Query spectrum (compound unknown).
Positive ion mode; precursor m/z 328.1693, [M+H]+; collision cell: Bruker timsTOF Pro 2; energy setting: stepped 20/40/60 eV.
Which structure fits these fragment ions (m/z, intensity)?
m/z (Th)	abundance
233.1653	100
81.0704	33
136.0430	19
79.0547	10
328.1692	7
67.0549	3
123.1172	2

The [M+H]+ assignment implies a neutral mass of 328.1693 - 1.0073 = 327.1620 Da.
35 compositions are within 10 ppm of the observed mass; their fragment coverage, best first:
C13H19F2N7O +0.3 ppm, 100%
C15H25N3O3S +1.1 ppm, 100%
C15H23ClFN5 -1.8 ppm, 100%
C16H18FN7 +3.8 ppm, 100%
Fragment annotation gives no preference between C15H25N3O3S and C16H18FN7; C15H25N3O3S is the formula (+1.1 ppm, RDBE 5).
The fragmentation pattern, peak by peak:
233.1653 C14H21N2O+, loss of CH5NO2S
136.0430 C4H10NO2S+, loss of C11H16N2O
81.0704 C6H9+, loss of C9H17N3O3S
79.0547 C6H7+, loss of C9H19N3O3S
67.0549 C5H7+, loss of C10H19N3O3S
Parts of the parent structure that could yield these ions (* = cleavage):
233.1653 *C(C)(C)c1noc(C(C2CCC2)C2CCC2)n1
136.0430 *C(C)(C)NS(C)(=O)=O
Record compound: N-{2-[5-(dicyclobutylmethyl)-1,2,4-oxadiazol-3-yl]propan-2-yl}methanesulfonamide [C15H25N3O3S] CC(C)(NS(C)(=O)=O)c1noc(C(C2CCC2)C2CCC2)n1
